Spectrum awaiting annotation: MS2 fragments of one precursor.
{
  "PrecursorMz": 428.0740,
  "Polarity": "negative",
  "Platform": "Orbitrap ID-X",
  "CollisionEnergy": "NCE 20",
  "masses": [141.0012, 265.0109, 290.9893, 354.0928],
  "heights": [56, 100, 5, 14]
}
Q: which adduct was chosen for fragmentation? [M-H]-. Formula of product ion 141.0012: C6H5O2S-. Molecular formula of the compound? C20H19N3O4S2. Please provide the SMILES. CCOc1ccc(NC(=O)CSc2ccc(S(=O)(=O)c3ccccc3)nn2)cc1. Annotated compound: 2-{[6-(BENZENESULFONYL)PYRIDAZIN-3-YL]SULFANYL}-N-(4-ETHOXYPHENYL)ACETAMIDE.
